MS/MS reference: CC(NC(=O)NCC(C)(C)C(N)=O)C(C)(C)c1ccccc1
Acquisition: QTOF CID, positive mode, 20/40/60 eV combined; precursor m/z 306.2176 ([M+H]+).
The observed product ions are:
30-100%:
289.192 [C17H25N2O2+] / 117.103 [C5H13N2O+] / 100.076 [C5H10NO+]
5-30%:
143.082 [C6H11N2O2+] / 105.070 [C8H9+] / 91.055 / 72.081 [C4H10N+]
